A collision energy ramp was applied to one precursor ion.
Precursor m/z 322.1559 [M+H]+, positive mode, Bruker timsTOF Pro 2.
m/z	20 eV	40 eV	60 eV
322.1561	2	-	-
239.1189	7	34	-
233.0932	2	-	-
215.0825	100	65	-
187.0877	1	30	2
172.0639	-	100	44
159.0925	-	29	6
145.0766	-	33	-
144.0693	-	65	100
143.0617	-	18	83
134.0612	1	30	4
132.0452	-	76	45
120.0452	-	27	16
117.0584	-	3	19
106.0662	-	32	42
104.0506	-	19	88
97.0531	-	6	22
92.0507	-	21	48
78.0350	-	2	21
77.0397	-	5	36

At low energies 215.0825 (C12H11N2O2+) dominates the spectrum; 144.0693 (C9H8N2+) does so at high energies.
fragments	239.1189 C15H15N2O+, 215.0825 C12H11N2O2+, 187.0877 C11H11N2O+, 172.0639 C10H8N2O+, 159.0925 C10H11N2+, 145.0766 C9H9N2+, 144.0693 C9H8N2+, 143.0617 C9H7N2+
formula	C19H19N3O2
smiles	Cc1cc(CNc2cccc(C(=O)N(C)c3ccccc3)c2)no1
